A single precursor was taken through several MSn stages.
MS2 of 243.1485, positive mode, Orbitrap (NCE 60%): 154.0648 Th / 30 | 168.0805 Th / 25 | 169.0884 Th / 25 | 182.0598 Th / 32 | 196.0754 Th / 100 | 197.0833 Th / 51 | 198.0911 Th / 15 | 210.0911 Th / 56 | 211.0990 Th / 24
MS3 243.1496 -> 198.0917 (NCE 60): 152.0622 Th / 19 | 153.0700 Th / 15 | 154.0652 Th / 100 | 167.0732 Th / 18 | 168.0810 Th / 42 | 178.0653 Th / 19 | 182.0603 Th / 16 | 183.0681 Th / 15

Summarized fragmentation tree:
C15H19N2O+ -(C2H7N)-> C13H12NO+
adduct	[M+H]+
formula	C15H18N2O
class	Organoheterocyclic compounds > Quinolines and derivatives > Quinolones and derivatives
smiles	CC=C1C2C=C(C)CC1(N)c1ccc(=O)[nH]c1C2
name	Huperzine A
main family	Lycopodiaceae
